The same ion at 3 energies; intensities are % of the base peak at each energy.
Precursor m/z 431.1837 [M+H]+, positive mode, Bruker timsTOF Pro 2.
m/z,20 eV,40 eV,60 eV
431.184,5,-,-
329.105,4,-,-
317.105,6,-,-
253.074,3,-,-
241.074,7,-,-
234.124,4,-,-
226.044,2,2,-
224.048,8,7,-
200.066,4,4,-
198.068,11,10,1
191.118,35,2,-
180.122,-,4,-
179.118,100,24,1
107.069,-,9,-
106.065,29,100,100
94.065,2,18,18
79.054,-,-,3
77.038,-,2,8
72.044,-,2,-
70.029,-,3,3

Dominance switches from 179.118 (C10H15N2O+) to 106.065 (C7H8N+) across the collision energy range.
Assigned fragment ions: 198.068 C10H13ClNO+, 191.118 C11H15N2O+, 179.118 C10H15N2O+, 106.065 C7H8N+, 94.065 C6H8N+
Elemental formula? C22H27ClN4O3
Annotation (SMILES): CC(C)NC(=O)Nc1ccc(CNC(=O)N2CCOC(c3ccccc3Cl)C2)cc1
